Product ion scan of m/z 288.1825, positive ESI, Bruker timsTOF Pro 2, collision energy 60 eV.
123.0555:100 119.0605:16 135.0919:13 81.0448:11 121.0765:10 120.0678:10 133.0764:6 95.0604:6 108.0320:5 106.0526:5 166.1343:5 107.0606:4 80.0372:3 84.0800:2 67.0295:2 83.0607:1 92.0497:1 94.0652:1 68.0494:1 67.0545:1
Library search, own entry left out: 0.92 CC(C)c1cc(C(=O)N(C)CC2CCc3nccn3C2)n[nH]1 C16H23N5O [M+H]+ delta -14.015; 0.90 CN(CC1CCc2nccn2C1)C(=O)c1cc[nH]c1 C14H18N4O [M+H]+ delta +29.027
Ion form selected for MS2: [M+H]+
So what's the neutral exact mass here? 287.1746
Formula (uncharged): C15H21N5O
Molecular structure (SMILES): CCc1cc(C(=O)N(C)CC2CCc3nccn3C2)[nH]n1
